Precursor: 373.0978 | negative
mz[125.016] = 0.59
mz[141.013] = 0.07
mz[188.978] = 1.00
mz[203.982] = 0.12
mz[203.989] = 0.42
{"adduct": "[M-H]-", "neutral_mass": "374.1067", "candidate_formulas": "C16H23ClN2O4S (-4.4 ppm), C19H19ClN2O4 (+4.7 ppm), C17H21ClF2N2OS (+5.2 ppm), C14H20Cl2N6O2 (+6.9 ppm), C13H28ClN2O2PS2 (+8.7 ppm); 137 CHNOPSFCl formulas within 10 ppm", "formula": "C16H23ClN2O4S", "smiles": "CCN(CC(=O)O)C1CCN(S(=O)(=O)c2cccc(Cl)c2C)CC1", "instrument": "Bruker timsTOF Pro 2", "collision_energy": "60 eV", "ccs": "193.5"}
